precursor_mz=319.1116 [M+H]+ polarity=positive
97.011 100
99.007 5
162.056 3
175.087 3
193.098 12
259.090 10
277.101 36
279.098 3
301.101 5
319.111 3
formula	C16H18N2O3S
fragments	277.101 C14H17N2O2S+, 193.098 C10H13N2O2+, 97.011 C5H5S+
neutral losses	C2H2O (ketene) to 277.101
smiles	CC(=O)Nc1ccccc1OCC(=O)N(C)Cc1cccs1
instrument	Bruker timsTOF Pro 2
collision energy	20 eV
ccs	169.1
